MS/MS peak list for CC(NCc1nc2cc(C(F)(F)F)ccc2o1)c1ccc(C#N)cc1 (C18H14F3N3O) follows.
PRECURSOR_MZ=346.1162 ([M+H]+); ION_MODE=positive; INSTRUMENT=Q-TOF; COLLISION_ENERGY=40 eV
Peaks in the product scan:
| Ion m/z | relative abundance [%] |
| :--- | :--- |
| 200.033 | 29 |
| 188.033 | 27 |
| 130.066 | 100 |
| 104.050 | 2 |
| 103.055 | 33 |
| 77.039 | 4 |
